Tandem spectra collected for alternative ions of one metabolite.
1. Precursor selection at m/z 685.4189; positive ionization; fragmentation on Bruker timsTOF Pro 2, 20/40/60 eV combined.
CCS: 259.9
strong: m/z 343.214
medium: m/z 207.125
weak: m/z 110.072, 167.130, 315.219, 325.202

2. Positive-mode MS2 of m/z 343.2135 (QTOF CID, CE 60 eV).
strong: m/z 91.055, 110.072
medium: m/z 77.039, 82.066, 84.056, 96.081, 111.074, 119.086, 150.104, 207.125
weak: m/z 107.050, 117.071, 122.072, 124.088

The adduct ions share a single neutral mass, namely 342.2058 from 685.4189 as [2M+H]+, 342.2062 from 343.2135 as [M+H]+.
Which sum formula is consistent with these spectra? C19H26N4O2. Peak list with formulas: from the [2M+H]+ precursor, 343.214 C19H27N4O2+; 207.125 C10H15N4O+. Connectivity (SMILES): C(Oc1cccc(C(C)C)c1)C(=O)N1CCC(c2nncn2C)CC1.
